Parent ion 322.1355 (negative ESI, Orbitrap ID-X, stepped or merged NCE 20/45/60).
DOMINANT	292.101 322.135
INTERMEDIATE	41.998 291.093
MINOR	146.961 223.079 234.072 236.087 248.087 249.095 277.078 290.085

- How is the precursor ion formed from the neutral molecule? [M-H]-
- What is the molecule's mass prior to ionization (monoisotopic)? 323.1434
- MolecularFormula: C19H18FN3O
- Unsaturation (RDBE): 12
- What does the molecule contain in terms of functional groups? lactam; secondary amine; benzene ring; indole; aryl fluoride
- Substance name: Rucaparib
- Predicted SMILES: c1c(F)cc2[nH]c(-c3ccc(CNC)cc3)c3c2c1C(=O)NCC3
